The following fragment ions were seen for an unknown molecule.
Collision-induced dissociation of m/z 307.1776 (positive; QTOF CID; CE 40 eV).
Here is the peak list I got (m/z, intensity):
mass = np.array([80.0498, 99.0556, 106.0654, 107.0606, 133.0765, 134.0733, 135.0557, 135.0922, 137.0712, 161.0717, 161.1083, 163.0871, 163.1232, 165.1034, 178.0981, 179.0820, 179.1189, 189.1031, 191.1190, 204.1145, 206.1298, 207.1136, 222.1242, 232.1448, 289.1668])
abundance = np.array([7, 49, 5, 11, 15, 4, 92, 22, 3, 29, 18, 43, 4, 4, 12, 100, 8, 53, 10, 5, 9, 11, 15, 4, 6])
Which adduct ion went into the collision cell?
[M+H]+
Chemical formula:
C15H22N4O3
What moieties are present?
amide; lactam; piperazine; pyrazole
Report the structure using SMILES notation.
CC1Cc2c(nn(CC)c2C(=O)N2CCNC(=O)C2)C(C)O1
